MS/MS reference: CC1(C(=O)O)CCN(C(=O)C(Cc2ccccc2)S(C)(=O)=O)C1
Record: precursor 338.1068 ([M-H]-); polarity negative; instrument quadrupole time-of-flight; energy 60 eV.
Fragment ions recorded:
[128.0713] 100 (C6H10NO2-)
[85.0298] 6 (C4H5O2-)
[78.9847] 21 (CH3O2S-)
[63.9635] 38 (O2S-)
